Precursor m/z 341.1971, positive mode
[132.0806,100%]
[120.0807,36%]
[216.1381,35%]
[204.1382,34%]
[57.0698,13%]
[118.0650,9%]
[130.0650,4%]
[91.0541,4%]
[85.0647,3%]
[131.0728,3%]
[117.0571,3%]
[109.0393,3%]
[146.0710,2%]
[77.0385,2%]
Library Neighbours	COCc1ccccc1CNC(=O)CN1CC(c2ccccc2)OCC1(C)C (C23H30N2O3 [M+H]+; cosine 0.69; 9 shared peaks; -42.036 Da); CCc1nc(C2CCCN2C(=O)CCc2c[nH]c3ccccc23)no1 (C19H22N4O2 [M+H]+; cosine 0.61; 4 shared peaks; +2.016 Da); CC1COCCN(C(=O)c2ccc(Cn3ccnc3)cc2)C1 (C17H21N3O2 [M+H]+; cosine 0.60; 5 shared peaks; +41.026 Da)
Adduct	[M+H]+
Candidate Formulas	C15H29FO7 (+0.3 ppm), C19H24N4O2 (-0.3 ppm), C11H28N6O4S (+1.6 ppm), C12H24N10S (-2.3 ppm); 18 CHNOPSFCl formulas within 5 ppm
Formula	C19H24N4O2
Precursor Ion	C19H25N4O2+
Fragments	216.1381 C14H18NO+, 132.0806 C9H10N+, 120.0807 C8H10N+
Rdbe	10
Groups	amide, benzene ring, pyrazole
Name	1-METHYL-N-{[1-(3-METHYLBUTANOYL)-2,3-DIHYDRO-1H-INDOL-5-YL]METHYL}-1H-PYRAZOLE-5-CARBOXAMIDE
Smiles	CC(C)CC(=O)N1CCc2cc(CNC(=O)c3ccnn3C)ccc21
Instrument	Orbitrap ID-X, MSn scans merged into one pseudo-MS2
Collision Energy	stepped or merged NCE 15/20/40/60
